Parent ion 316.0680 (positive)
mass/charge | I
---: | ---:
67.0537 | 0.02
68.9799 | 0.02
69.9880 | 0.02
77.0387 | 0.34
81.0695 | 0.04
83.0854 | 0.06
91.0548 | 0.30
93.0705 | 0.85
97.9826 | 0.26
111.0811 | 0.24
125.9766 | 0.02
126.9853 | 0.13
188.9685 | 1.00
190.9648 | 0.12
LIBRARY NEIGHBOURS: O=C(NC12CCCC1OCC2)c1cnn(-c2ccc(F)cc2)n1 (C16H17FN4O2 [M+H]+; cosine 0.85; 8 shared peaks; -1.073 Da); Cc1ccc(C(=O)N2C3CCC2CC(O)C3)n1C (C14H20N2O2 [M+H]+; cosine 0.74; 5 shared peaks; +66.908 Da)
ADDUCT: [M+H-H2O]+
FORMULA: C13H19NO5S2
FRAGMENTS: 188.9685 C6H5O3S2+, 93.0705 C7H9+, 77.0387 C6H5+
SMILES: c1cc(C(=O)NCC(CC(C)C)C(=O)O)sc1S(C)(=O)=O
NAME: 2-{[(5-methanesulfonylthiophen-2-yl)formamido]methyl}-4-methylpentanoic acid
INSTRUMENT: Bruker timsTOF Pro 2
COLLISION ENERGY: 40 eV
CCS: 177.3
